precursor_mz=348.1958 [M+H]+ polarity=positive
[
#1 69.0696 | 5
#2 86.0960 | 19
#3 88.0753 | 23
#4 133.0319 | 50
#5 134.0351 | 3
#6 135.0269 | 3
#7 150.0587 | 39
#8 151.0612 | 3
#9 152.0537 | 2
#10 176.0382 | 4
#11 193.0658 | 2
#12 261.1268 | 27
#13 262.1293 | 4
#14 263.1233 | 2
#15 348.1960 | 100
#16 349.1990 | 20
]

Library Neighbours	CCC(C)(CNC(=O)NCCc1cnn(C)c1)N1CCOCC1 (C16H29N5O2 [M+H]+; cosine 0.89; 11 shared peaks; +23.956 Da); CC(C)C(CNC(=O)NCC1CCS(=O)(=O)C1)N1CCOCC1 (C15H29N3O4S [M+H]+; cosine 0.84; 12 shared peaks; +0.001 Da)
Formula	C15H29N3O4S
Precursor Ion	C15H30N3O4S+
Neutral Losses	C4H9NO (morpholine) to 261.1268
Groups	sulfone; tertiary amine; urea; morpholine
Smiles	C1CS(=O)(=O)CC1CNC(=O)NCC(C)(CC)N1CCOCC1
Name	3-[(1,1-dioxo-1lambda6-thiolan-3-yl)methyl]-1-[2-methyl-2-(morpholin-4-yl)butyl]urea
Instrument	Bruker timsTOF Pro 2
Collision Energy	stepped 20/40/60 eV
Ccs	175.6
